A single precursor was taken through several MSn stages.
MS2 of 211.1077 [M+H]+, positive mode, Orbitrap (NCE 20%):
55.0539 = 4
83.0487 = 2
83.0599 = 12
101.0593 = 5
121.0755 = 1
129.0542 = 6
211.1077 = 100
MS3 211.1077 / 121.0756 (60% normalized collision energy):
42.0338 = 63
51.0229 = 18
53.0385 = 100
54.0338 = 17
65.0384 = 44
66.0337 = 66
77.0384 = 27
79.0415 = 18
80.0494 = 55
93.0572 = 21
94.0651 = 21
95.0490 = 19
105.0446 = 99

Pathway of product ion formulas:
C10H15N2O3+, minus C3H6O3 gives C7H9N2+
Formula: C10H14N2O3
Smiles: Cn1cc(C2OCCCC2C(=O)O)cn1
